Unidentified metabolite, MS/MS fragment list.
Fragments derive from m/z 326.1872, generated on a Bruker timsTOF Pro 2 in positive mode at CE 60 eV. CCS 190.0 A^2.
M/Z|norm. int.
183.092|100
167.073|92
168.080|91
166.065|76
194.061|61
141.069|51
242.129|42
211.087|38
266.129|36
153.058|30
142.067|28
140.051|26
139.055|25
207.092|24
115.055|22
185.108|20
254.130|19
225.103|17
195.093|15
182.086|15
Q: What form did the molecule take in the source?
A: [M+H]+
Q: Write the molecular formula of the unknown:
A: C19H23N3O2
Q: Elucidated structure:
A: c1cc(NCC2CCCO2)ncc1-c1ccc(C(=O)NC)c(C)c1
